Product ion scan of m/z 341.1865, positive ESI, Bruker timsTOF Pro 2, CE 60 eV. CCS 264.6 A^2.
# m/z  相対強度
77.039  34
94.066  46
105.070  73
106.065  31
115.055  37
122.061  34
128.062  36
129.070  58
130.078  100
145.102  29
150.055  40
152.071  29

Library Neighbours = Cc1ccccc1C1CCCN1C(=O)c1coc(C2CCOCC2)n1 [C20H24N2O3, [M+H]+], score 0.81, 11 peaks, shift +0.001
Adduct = [M+H]+
Candidate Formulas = C20H24N2O3 (+1.6 ppm), C17H25FN2O4 (-1.8 ppm), C10H22F2N8O3 (+2.7 ppm), C14H25N6O2P (+4.6 ppm), C15H30F2N2S2 (-7.7 ppm); 42 CHNOPSFCl formulas within 10 ppm
Formula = C20H24N2O3
Fragments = 130.078 C10H10+; 129.070 C10H9+; 105.070 C8H9+
Smiles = Cc1cc(C)c2c(c1)CCN(C(=O)c1coc(C3CCOCC3)n1)C2
